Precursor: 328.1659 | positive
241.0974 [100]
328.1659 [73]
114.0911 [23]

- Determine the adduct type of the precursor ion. [M+H]+
- Neutral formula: C18H21N3O3
- Major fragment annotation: 241.0974 C14H13N2O2+; 114.0911 C6H12NO+
- Which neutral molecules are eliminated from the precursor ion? C4H9NO (morpholine) to 241.0974
- Key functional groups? amide; tertiary amine; benzene ring; pyridine; morpholine
- Tentative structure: O=C(Nc1ccccc1)c1ccc(=O)n(CCN2CCOCC2)c1
- Record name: 1-[2-(MORPHOLIN-4-YL)ETHYL]-6-OXO-N-PHENYL-1,6-DIHYDROPYRIDINE-3-CARBOXAMIDE
- Instrument: Orbitrap ID-X
- Which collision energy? 20% (normalized)
